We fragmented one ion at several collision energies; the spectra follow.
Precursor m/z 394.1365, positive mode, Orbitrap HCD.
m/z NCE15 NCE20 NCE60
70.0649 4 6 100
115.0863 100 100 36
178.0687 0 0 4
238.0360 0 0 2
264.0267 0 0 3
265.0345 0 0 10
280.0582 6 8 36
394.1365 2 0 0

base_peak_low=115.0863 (C5H11N2O+); base_peak_high=70.0649 (C4H8N+)
Adduct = [M+H]+
Fragments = 280.0582 C12H14N3OS2+; 115.0863 C5H11N2O+; 70.0649 C4H8N+
Formula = C17H23N5O2S2
Class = Amino acids, peptides, and analogues
Smiles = Cc1nc(NC(=O)N2CCCC2C(N)=O)sc1-c1csc(C(C)(C)C)n1
